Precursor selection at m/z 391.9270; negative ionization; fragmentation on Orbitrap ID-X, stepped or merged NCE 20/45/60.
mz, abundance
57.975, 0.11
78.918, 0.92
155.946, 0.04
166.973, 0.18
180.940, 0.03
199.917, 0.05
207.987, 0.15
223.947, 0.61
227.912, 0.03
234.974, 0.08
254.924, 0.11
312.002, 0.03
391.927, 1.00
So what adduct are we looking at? [M-H]-
What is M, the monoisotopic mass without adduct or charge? 392.9338
Proposed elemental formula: C15H9BrClN3OS
Formula, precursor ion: C15H8BrClN3OS-
Main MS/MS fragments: 234.974 C10H4ClN2OS-, 155.946 C5H3BrN-, 78.918 Br-
What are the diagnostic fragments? 78.918 = bromide
Which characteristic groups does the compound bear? amide, benzene ring, pyridine, thiazole, aryl chloride, aryl bromide
Structural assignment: O=C(Nc1nc(-c2ccc(Cl)cc2)cs1)c1cncc(Br)c1
